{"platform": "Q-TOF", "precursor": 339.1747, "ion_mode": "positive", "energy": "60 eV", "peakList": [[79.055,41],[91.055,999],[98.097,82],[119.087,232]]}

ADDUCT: [M+H]+
CANDIDATE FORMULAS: C12H21F3N6O2 (-1.1 ppm), C7H22ClF3N10 (+1.4 ppm), C17H26N2O3S (+3.0 ppm), C10H23FN8O2S (+7.5 ppm), C16H25F3O4 (-9.1 ppm); 42 CHNOPSFCl formulas within 10 ppm
FORMULA: C17H26N2O3S
PRECURSOR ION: C17H27N2O3S+
GROUPS: amide, sulfonamide, benzene ring, piperidine
SMILES: CC(C)(CC(=O)N1CCC(CS(N)(=O)=O)CC1)c1ccccc1
